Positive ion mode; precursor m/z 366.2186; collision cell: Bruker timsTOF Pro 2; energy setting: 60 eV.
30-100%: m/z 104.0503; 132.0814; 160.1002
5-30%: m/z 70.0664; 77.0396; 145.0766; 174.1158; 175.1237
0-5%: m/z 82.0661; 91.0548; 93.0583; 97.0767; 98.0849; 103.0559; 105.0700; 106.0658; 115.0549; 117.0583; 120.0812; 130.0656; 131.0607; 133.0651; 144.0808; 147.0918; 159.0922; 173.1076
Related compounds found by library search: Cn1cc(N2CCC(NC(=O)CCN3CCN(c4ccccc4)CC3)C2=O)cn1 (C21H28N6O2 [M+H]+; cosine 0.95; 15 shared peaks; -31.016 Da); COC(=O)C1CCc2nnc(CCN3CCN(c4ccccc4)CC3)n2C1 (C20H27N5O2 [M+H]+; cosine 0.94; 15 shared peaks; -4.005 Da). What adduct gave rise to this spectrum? [M+H]+. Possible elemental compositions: C9H26F3N9O3 (+0.7 ppm), C22H27N3O2 (+2.7 ppm), C14H32ClN7S (-4.2 ppm), C27H27N (-8.3 ppm), C20H26F3N3 (+9.4 ppm); 33 CHNOPSFCl formulas within 10 ppm. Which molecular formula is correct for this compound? C22H27N3O2. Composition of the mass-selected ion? C22H28N3O2+. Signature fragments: 77.0396 = phenyl. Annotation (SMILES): O=C(CCN1CCN(c2ccccc2)CC1)NC1c2ccccc2CC1O.
